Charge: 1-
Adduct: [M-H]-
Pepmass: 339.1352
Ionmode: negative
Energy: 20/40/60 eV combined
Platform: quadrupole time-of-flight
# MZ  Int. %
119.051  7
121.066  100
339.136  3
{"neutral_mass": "340.1423", "formula": "C19H20N2O4", "fragments": "121.066 C8H9O-; 119.051 C8H7O-", "smiles": "Cc1ccc(OCCC(=O)Nc2ccc3c(c2)oc(=O)n3C)cc1C"}
